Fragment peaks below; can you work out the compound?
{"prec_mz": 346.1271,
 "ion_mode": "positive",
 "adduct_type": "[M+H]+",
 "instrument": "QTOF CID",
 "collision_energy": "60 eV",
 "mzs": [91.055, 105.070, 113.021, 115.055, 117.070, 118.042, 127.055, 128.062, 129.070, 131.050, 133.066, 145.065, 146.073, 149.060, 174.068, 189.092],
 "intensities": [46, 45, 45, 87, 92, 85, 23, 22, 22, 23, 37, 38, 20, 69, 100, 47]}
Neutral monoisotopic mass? 345.1188
Precursor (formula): C16H19F3NO4+
Fragment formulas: 117.070 C9H9+; 105.070 C8H9+; 91.055 C7H7+
Name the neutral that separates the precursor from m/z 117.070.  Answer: C7H10F3NO4
What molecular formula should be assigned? C16H18F3NO4
In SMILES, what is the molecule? O1CCOc2cc(C3CCCN3C(=O)COCC(F)(F)F)ccc21
What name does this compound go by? 1-[2-(2,3-dihydro-1,4-benzodioxin-6-yl)pyrrolidin-1-yl]-2-(2,2,2-trifluoroethoxy)ethan-1-one
